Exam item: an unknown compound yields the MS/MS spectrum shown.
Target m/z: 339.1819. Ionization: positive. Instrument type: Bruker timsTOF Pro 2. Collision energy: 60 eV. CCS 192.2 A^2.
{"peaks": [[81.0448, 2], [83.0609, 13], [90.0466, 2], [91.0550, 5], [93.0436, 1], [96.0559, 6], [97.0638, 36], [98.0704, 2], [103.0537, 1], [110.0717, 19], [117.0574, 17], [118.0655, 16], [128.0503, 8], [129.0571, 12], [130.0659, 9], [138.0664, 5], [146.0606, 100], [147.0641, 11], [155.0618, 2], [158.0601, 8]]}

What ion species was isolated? [M+H]+. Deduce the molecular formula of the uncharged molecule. C19H22N4O2. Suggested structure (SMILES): Cc1cc(NC(=O)COc2ccc3ncccc3c2)n(C(C)(C)C)n1.
